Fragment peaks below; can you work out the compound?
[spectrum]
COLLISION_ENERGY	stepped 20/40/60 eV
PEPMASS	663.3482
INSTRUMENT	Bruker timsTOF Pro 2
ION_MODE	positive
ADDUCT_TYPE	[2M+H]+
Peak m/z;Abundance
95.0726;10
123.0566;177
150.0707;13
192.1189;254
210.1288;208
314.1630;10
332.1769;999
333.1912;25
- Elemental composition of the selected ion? C36H45F2N6O4+
- Best-fit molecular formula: C18H22FN3O2
- Which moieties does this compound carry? amide, alcohol, benzene ring, piperidine, imidazole, aryl fluoride
- Report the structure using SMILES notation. O=C(CCc1cnc[nH]1)N1CCC(O)(Cc2ccccc2F)CC1
- Proper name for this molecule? 1-{4-[(2-fluorophenyl)methyl]-4-hydroxypiperidin-1-yl}-3-(1H-imidazol-4-yl)propan-1-one
